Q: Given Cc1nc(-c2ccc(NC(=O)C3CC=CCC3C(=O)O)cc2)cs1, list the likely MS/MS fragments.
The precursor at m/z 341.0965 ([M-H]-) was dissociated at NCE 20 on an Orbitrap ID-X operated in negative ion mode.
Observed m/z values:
341.096 64 C18H17N2O3S-
323.085 5 C18H15N2O2S-
297.106 16 C17H17N2OS-
189.048 38 C10H9N2S-
151.039 100 C8H7O3-
107.050 3 C7H7O-
